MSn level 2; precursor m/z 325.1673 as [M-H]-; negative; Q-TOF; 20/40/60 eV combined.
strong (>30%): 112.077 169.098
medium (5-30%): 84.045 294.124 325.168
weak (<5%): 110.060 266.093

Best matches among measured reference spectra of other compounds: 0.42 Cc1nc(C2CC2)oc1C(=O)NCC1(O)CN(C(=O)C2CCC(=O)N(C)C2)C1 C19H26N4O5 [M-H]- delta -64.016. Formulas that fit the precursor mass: C18H22N4O2 (+0.9 ppm), C11H27N4O5P (+8.2 ppm), C14H28ClFN2O3 (-8.2 ppm), C16H21F3N4 (+8.4 ppm); 33 CHNOPSFCl formulas within 10 ppm. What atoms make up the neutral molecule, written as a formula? C18H22N4O2. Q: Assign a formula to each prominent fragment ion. 294.124 C17H16N3O2-; 169.098 C8H13N2O2-; 112.077 C6H10NO-; 84.045 C4H6NO-. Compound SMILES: CNC(=O)C1(C(=O)N(C)Cc2nc(-c3ccccc3)c[nH]2)CCC1.
